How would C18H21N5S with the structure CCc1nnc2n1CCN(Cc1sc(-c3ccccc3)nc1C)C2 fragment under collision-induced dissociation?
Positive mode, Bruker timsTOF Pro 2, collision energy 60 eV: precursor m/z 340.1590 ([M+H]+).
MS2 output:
m/z 85.011/58;96.056/6 <C4H6N3+>;104.050/18;111.080/7 <C5H9N3+>;124.087/100 <C6H10N3+>;136.087/8 <C7H10N3+>;151.098/23 <C7H11N4+>;188.053/57 <C11H10NS+>.
CCS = 183.7
